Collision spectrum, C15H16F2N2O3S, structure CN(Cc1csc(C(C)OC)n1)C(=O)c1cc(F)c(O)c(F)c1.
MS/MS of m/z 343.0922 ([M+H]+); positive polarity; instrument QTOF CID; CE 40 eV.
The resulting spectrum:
major (above 30% of base peak):
157.0099 / 154.0564 / 153.0485
moderate (5-30%):
145.0654 / 156.0485 / 129.0152
minor (below 5%):
170.0417 / 311.0662 / 117.0706 / 101.0202 / 121.0765 / 100.0219 / 213.0190 / 126.0376
Ion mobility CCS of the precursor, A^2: 177.8
